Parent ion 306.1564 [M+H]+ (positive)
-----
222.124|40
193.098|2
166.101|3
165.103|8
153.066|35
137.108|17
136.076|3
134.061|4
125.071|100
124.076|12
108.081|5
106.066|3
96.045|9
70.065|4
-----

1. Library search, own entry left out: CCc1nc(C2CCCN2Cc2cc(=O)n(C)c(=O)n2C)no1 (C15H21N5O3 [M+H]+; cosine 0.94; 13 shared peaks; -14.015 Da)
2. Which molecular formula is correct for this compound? C14H19N5O3
3. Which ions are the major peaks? 222.124 C11H16N3O2+; 153.066 C7H9N2O2+; 125.071 C6H9N2O+; 124.076 C7H10NO+; 96.045 C5H6NO+; 70.065 C4H8N+
4. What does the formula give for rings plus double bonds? 8
5. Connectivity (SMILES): Cc1nc(C2CCCN2Cc2cc(=O)n(C)c(=O)n2C)no1
6. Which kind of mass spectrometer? Bruker timsTOF Pro 2
7. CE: 40 eV
8. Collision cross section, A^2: 168.2
